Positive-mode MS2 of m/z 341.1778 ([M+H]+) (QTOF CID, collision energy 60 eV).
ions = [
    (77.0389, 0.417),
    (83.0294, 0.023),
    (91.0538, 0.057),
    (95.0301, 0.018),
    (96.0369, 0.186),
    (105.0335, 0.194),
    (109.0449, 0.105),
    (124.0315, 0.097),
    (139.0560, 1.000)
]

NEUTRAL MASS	340.1699
FORMULA	C19H21FN4O
FRAGMENTS	139.0560 C8H8FO+, 105.0335 C7H5O+, 77.0389 C6H5+
GROUPS	methoxy, secondary amine, nitrile, benzene ring, pyridine, piperidine, aryl fluoride
SMILES	O(C)c1ccc(CNC2CCN(c3ccc(C#N)cn3)CC2)cc1F
NAME	6-(4-{[(3-fluoro-4-methoxyphenyl)methyl]amino}piperidin-1-yl)pyridine-3-carbonitrile
